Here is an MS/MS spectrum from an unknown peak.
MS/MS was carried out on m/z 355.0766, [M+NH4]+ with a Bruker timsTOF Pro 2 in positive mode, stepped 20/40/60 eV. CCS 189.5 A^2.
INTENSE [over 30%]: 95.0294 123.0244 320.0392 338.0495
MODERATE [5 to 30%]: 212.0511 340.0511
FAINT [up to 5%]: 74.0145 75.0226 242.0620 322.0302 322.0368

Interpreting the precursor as [M+NH4]+ gives M = 355.0766 - 18.0338, i.e. 337.0428 Da.
formula_candidates=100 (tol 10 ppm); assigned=C15H12FNO5S; error=+2.2 ppm; rdbe=10
Main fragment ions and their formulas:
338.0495 C15H13FNO5S+, loss of ammonia from the adduct (H3N)
320.0392 C15H11FNO4S+, loss of H5NO
212.0511 C13H7FNO+, loss of C2H9NO4S
123.0244 C7H4FO+, loss of C8H12N2O4S
95.0294 C6H4F+, loss of C9H12N2O5S
Rough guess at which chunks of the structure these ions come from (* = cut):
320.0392 *C(=O)c1cc(NC(=O)c2cccc(F)c2)cc(S(C)(=O)=O)c1
212.0511 *c1cc(*)cc(NC(=O)c2cccc(F)c2)c1
123.0244 *C(=O)c1cccc(F)c1
95.0294 *c1cccc(F)c1
With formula C15H12FNO5S, the structure that explains the spectrum is CS(=O)(=O)c1cc(NC(=O)c2cccc(F)c2)cc(C(=O)O)c1.
